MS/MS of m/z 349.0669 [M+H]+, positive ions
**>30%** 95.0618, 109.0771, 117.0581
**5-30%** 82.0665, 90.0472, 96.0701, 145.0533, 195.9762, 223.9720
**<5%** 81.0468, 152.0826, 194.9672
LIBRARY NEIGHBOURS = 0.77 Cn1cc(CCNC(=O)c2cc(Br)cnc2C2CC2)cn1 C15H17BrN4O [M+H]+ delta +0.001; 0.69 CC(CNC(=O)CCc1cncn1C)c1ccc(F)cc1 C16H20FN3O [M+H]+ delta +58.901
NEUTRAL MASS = 348.0586
FORMULA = C15H17BrN4O
FRAGMENTS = 223.9720 C9H7BrNO+; 195.9762 C8H7BrN+; 152.0826 C7H10N3O+; 117.0581 C8H7N+; 109.0771 C6H9N2+; 96.0701 C5H8N2+; 95.0618 C5H7N2+; 81.0468 C4H5N2+
SMILES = Cn1cncc1CCNC(=O)c1cc(Br)cnc1C1CC1
INSTRUMENT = Bruker timsTOF Pro 2
COLLISION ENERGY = 60 eV
CCS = 240.9
